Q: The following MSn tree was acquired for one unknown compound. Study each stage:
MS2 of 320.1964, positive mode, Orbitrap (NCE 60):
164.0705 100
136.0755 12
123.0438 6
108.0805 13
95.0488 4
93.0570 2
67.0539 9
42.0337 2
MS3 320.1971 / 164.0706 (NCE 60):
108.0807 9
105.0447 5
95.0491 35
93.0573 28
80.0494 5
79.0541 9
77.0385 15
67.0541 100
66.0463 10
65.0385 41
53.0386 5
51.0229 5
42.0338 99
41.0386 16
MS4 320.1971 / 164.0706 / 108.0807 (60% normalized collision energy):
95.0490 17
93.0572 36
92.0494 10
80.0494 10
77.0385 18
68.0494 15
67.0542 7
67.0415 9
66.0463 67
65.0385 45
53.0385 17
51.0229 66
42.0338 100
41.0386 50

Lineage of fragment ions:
C17H26N3O3+, minus C8H16N2O gives C9H10NO2+, minus C2O2 gives C7H10N+
Q: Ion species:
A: [M+H]+
Q: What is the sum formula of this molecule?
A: C17H25N3O3
Q: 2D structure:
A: CCc1cc(C(=O)N(CC(=O)NC)CC2CCC2)cn(C)c1=O
Q: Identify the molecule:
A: 2-[N-(cyclobutylmethyl)-1-(5-ethyl-1-methyl-6-oxo-1,6-dihydropyridin-3-yl)formamido]-N-methylacetamide
